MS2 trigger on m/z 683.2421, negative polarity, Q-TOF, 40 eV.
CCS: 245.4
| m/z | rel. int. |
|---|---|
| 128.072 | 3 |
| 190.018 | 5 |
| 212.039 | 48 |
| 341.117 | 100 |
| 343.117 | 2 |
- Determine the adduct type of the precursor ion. [2M-H]-
- Empirical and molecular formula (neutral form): C15H22N2O5S
- 2D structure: O=C(O)C1CCCN(S(=O)(=O)NCC(O)Cc2ccccc2)C1
